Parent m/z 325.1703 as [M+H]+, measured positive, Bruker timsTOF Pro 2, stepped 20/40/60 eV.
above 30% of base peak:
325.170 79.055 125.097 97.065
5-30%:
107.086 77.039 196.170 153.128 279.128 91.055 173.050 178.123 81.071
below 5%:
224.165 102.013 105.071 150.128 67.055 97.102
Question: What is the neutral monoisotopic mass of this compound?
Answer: 324.1620
Question: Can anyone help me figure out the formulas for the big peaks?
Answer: 125.097 C8H13O+; 97.065 C6H9O+; 79.055 C6H7+
Question: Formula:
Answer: C15H24N4O2S
Question: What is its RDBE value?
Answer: 6
Question: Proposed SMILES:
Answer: CCOC1CC(N(C)CC(=O)Nc2nncs2)C12CCCC2
